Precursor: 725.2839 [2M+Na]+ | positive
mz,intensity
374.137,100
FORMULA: C21H21NO4
FRAGMENTS: 374.137 C21H21NNaO4+
RDBE: 12
INSTRUMENT: Bruker timsTOF Pro 2
COLLISION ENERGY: 40 eV
CCS: 248.3
